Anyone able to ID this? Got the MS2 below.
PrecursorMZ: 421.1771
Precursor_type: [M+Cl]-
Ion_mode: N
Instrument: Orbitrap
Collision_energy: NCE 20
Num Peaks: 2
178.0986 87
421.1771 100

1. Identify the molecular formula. C19H26N6O3
2. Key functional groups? urea; pyridine; morpholine; pyrazole
3. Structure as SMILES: Cn1cc(C2OCCCC2NC(=O)Nc2ccc(N3CCOCC3)nc2)cn1
